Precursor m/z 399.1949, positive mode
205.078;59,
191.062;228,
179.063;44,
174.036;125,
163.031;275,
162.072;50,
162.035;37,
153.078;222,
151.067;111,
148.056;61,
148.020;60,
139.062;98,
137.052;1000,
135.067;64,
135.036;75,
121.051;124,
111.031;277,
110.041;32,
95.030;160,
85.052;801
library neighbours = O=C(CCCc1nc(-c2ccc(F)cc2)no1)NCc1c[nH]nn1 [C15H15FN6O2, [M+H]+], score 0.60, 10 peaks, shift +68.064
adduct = [M+H]+
neutral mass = 398.1867
candidate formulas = C20H23FN6O2 (+2.4 ppm), C17H29F3N2O3S (+6.3 ppm), C24H30O3S (-9.9 ppm); 91 CHNOPSFCl formulas within 10 ppm
formula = C20H23FN6O2
groups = amide, benzene ring, aryl fluoride
smiles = O=C(CCCc1nc(-c2ccc(F)cc2)no1)Nc1ncn(C2CCCCC2)n1
instrument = Bruker timsTOF Pro 2
collision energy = 60 eV
ccs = 189.5
